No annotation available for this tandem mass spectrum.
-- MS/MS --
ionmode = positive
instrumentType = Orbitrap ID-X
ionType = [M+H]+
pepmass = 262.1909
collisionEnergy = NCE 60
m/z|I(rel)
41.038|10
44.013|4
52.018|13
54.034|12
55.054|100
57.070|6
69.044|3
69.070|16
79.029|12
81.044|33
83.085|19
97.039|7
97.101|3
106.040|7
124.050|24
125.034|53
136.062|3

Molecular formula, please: C15H23N3O
Connectivity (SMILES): CC(CCC1CCCCC1)NC(=O)c1cccnn1
